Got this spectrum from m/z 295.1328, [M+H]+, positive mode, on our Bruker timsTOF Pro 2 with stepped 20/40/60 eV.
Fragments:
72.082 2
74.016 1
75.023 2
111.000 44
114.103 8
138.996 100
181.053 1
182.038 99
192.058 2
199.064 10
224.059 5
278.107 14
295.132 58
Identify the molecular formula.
C14H19ClN4O
Report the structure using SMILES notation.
C=C(C)CNC(N)=NCCNC(=O)c1ccc(Cl)cc1
